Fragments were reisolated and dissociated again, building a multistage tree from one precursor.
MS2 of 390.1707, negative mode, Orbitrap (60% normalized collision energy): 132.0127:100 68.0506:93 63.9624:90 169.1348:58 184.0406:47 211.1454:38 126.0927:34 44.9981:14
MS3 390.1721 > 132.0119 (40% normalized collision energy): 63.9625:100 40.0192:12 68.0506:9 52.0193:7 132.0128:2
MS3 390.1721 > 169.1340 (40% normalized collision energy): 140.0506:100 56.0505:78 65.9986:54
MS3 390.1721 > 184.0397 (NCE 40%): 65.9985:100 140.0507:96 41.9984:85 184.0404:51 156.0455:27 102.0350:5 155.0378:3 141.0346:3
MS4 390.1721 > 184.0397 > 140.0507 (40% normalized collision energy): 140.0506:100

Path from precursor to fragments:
C16H28N3O6S- -(C12H22N2O4)-> C4H6NO2S-
C16H28N3O6S- -(C7H11NO5S)-> C9H17N2O-
1. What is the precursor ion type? [M+HCOO]-
2. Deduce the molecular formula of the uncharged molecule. C15H27N3O4S
3. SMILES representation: CC(C)N1C(=O)CN(C(=O)CC2(C)CCS(=O)(=O)N2)CC1(C)C
